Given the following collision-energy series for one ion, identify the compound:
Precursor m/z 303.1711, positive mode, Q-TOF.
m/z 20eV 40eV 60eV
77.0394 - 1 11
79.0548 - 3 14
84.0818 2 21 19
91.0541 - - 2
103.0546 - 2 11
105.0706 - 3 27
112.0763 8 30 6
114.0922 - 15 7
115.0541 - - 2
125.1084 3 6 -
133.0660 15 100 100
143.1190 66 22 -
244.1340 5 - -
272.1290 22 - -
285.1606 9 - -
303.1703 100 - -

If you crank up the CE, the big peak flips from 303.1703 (C17H23N2O3+) to 133.0660 (C9H9O+).
{"adduct": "[M+H]+", "fragments": "272.1290 C16H18NO3+, 143.1190 C7H15N2O+, 133.0660 C9H9O+, 114.0922 C6H12NO+, 112.0763 C6H10NO+, 105.0706 C8H9+, 103.0546 C8H7+, 84.0818 C5H10N+", "formula": "C17H22N2O3", "smiles": "CNC(=O)C1CCCN(C(=O)Cc2ccc3c(c2)CCO3)C1"}
